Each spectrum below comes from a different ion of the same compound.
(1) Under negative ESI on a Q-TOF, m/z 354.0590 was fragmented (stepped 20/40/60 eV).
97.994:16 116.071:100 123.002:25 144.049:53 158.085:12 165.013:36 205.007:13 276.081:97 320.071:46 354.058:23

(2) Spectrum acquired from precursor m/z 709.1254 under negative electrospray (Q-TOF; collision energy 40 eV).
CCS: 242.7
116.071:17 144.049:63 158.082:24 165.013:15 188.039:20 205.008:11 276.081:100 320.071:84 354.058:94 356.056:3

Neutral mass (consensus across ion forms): 355.0663 from 354.0590 as [M-H]-, 355.0663 from 709.1254 as [2M-H]-
FORMULA	C14H17N3O4S2
FRAGMENTS	from the [2M-H]- precursor, 188.039 C7H10NO3S-, 165.013 C7H5N2OS-, 158.082 C7H12NO3-, 144.049 C6H10NOS-, 116.071 C5H10NO2-
SMILES	CC(C)C(NC(=O)CSCc1cc(=O)n2ccsc2n1)C(=O)O
NAME	(2R)-3-methyl-2-{2-[({5-oxo-5H-[1,3]thiazolo[3,2-a]pyrimidin-7-yl}methyl)sulfanyl]acetamido}butanoic acid
